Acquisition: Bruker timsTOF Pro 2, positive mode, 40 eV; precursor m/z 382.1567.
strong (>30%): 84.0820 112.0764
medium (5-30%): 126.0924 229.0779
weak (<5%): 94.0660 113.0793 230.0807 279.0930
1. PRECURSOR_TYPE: [M+H]+
2. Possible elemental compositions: C12H22F2N7O3P (+1.2 ppm), C21H20FN3O3 (+1.5 ppm), C11H21F2N9O2S (-3.3 ppm); 100 CHNOPSFCl formulas within 10 ppm
3. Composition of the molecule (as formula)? C21H20FN3O3
4. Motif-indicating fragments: 84.0820 = tetrahydropyridinium (piperidine type)
5. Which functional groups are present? amide; benzene ring; piperidine; aryl fluoride
6. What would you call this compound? 1-acetyl-N-[2-(4-fluorophenyl)-1,3-benzoxazol-6-yl]piperidine-4-carboxamide
7. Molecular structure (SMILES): CC(=O)N1CCC(C(=O)Nc2ccc3nc(-c4ccc(F)cc4)oc3c2)CC1
